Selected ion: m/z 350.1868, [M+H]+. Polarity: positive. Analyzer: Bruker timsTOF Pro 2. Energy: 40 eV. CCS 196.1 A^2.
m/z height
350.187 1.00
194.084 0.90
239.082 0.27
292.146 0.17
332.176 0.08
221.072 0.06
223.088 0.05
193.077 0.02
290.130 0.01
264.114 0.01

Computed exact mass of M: 349.1790
The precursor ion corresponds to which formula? C21H24N3O2+
Assign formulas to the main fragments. 332.176 C21H22N3O+; 292.146 C18H18N3O+; 194.084 C13H10N2+
The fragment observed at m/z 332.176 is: C21H22N3O+
In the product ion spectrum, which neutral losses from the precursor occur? H2O (water) to 332.176
What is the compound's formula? C21H23N3O2
RDB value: 12
Present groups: amide, alcohol, benzene ring, pyrrolidine, imidazole
Suggested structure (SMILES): CC(C)(O)C1CCCN1C(=O)c1ccc(-n2cnc3ccccc32)cc1
Identified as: 2-{1-[4-(1H-1,3-benzodiazol-1-yl)benzoyl]pyrrolidin-2-yl}propan-2-ol
